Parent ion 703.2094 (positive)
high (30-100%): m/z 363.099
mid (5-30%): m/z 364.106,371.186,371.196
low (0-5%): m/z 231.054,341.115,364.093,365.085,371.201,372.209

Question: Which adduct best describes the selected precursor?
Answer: [2M+Na]+
Question: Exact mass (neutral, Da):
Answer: 340.1093
Question: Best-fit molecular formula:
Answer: C15H20N2O5S
Question: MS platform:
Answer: Bruker timsTOF Pro 2
Question: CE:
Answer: 40 eV
Question: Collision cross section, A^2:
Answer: 254.3
